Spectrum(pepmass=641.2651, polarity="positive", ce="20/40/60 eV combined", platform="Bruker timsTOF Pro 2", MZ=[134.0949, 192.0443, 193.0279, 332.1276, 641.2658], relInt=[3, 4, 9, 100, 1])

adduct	[2M+Na]+
neutral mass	309.1376
formula	C16H20FNO4
smiles	COc1cccc(C(=O)NC2(C(=O)O)CCC(C)CC2)c1F
